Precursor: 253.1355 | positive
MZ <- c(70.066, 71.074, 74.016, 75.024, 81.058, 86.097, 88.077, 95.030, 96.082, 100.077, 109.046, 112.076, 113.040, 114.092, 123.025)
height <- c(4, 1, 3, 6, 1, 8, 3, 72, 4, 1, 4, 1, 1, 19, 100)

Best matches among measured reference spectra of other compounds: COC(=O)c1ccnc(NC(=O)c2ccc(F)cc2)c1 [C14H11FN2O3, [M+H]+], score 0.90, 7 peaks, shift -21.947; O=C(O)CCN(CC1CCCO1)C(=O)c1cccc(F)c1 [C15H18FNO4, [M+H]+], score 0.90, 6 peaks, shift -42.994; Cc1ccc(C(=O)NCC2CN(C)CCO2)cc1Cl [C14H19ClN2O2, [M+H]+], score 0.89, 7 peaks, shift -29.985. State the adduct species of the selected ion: [M+H]+. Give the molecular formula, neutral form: C13H17FN2O2. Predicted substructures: amide; tertiary amine; benzene ring; morpholine; aryl fluoride. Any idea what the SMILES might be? CN1CCOC(CNC(=O)c2cccc(F)c2)C1. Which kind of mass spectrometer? Bruker timsTOF Pro 2. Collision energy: 40 eV. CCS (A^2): 164.2.
